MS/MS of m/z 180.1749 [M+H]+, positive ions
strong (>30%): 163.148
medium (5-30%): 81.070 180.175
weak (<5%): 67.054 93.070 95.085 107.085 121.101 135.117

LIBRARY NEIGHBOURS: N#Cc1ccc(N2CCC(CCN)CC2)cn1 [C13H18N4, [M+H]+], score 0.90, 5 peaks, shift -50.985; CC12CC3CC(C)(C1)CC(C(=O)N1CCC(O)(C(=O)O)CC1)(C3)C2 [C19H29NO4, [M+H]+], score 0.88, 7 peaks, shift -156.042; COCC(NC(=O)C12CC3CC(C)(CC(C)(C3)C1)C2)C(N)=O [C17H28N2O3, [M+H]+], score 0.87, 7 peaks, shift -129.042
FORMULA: C12H21N
PRECURSOR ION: C12H22N+
FRAGMENTS: 163.148 C12H19+, 121.101 C9H13+, 107.085 C8H11+, 81.070 C6H9+
SMILES: CC(N)C12CC3CC(CC(C3)C1)C2
NAME: rimantadine
INSTRUMENT: Orbitrap ID-X
COLLISION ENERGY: NCE 30
